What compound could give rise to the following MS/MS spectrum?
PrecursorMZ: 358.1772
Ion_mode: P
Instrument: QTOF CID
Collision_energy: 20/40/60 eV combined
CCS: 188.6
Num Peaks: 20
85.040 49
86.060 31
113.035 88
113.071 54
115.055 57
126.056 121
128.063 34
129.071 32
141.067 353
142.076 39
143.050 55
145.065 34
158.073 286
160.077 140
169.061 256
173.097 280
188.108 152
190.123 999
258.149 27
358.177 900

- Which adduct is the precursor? [M+H]+
- Mass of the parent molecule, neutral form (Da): 357.1689
- Formula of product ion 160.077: C10H10NO+
- Suggest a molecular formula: C19H23N3O4
- Can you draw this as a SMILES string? COc1ccc2c(c1)C1(CC1)CN(C(=O)CCCN1C(=O)CNC1=O)C2
